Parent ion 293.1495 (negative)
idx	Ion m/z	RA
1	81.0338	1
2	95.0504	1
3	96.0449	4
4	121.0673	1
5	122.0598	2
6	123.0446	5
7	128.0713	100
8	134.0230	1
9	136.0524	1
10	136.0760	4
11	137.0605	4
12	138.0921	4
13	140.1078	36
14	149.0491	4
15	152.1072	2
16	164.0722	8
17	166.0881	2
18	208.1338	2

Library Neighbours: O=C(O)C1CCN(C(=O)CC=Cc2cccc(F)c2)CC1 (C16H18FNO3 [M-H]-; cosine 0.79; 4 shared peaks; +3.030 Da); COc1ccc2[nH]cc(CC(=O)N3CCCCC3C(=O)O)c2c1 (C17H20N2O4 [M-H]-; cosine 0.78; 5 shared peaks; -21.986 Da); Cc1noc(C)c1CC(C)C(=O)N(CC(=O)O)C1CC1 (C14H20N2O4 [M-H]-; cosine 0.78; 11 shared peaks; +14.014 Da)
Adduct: [M-H]-
Candidate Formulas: C15H22N2O4 (-4.0 ppm), C6H18F4N8O (+9.5 ppm), C13H27O5P (-9.6 ppm); 22 CHNOPSFCl formulas within 10 ppm
Formula: C15H22N2O4
Fragments: 164.0722 C9H10NO2-; 140.1078 C8H14NO-; 138.0921 C8H12NO-; 137.0605 C8H9O2-; 136.0760 C8H10NO-; 128.0713 C6H10NO2-; 123.0446 C7H7O2-; 96.0449 C5H6NO-
Groups: carboxylic acid; amide; piperidine
Smiles: Cc1noc(C)c1CC(C)C(=O)N1CCCCC1C(=O)O
Instrument: Bruker timsTOF Pro 2
Collision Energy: 40 eV
Ccs: 170.5
